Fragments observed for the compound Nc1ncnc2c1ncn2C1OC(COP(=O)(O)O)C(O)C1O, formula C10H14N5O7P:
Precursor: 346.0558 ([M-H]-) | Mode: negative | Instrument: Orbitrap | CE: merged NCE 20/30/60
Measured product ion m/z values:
MAJOR [30-100%] at m/z 78.9586 [O3P-], 96.9692 [H2O4P-], 346.0545 [C10H13N5O7P-].
MODERATE [5-30%] at m/z 134.0469 [C5H4N5-], 150.9794, 211.0003.
MINOR [0-5%] at m/z 107.0362, 138.9795 [C2H4O5P-].
